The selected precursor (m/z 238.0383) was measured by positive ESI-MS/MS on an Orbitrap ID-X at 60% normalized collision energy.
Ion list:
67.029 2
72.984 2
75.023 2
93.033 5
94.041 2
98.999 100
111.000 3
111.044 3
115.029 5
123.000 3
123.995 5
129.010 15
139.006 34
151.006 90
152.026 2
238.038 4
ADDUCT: [M+H]+
FORMULA: C10H8ClN3O2
SMILES: n1c(C(=O)O)nc(C)n1-c1ccccc1Cl
